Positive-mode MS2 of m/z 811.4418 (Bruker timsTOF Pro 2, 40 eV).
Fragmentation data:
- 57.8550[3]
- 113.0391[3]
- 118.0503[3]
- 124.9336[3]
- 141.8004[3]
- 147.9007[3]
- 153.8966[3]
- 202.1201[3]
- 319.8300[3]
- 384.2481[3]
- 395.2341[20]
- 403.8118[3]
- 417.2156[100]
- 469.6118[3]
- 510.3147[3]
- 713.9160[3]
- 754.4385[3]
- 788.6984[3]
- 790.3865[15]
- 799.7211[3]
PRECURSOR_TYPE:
[2M+Na]+
Composition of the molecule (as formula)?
C24H30N2O3
Molecular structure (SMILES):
C1CN(C(C)C(=O)NCC2(c3ccc(OC)cc3)CCOCC2)c2ccccc21
